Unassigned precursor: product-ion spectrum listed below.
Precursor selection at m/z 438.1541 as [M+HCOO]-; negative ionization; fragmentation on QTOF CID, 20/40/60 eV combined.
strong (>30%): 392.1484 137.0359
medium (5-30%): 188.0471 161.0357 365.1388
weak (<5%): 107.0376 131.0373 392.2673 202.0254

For [M+HCOO]- the neutral molecule weighs 438.1541 - 44.9982 = 393.1559.
Searched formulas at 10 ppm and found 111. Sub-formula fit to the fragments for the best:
C16H20FN7O4 -0.5 ppm, 99%
C17H28ClNO7 +1.2 ppm, 99%
C16H28NO8P +1.6 ppm, 99%
C17H24N5O4P -1.8 ppm, 99%
C19H19N7O3 +2.4 ppm, 99%
Rather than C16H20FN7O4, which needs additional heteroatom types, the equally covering C19H19N7O3 is selected (+2.4 ppm, RDBE 14).
Fragment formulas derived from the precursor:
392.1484 C19H18N7O3-, loss of formic acid from the adduct (CH2O2)
365.1388 C18H17N6O3-, loss of C2H3NO2
188.0471 C9H6N3O2-, loss of C11H14N4O3
Confirmed: O=C(NC1CCN(c2ncccn2)CC1)c1cnn(-c2ccc([N+](=O)[O-])cc2)c1 (C19H19N7O3).
